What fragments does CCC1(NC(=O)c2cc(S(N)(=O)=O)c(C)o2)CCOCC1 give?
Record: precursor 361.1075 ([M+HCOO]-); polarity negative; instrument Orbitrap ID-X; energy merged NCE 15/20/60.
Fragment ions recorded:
61.9701 / 20; 63.9620 / 5; 79.9806 / 71; 122.0243 / 2; 315.1021 / 100.
